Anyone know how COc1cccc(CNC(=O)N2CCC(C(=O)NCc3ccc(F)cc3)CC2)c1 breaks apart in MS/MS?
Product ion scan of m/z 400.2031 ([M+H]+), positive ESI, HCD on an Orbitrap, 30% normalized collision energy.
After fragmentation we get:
- tall (>30%): 112.0754, 121.0646
- medium (5-30%): 109.0446, 237.1402
- short (<5%): 84.0805, 235.1246
